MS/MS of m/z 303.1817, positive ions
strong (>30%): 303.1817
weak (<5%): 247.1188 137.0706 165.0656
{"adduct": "[M+H]+", "candidate_formulas": "C16H22N4O2 (+0.5 ppm), C16H30OS2 (+2.0 ppm), C11H25F3N4S (-2.6 ppm), C11H23ClN8 (+3.3 ppm), C11H22F4N4O (+4.8 ppm); 11 CHNOPSFCl formulas within 5 ppm", "formula": "C16H22N4O2", "precursor_ion": "C16H23N4O2+", "groups": "amide, methoxy, pyridine, pyrazole", "smiles": "COc1ccc(N(C)C(=O)c2cc(C(C)(C)C)nn2C)cn1", "instrument": "Orbitrap ID-X", "collision_energy": "NCE 20"}
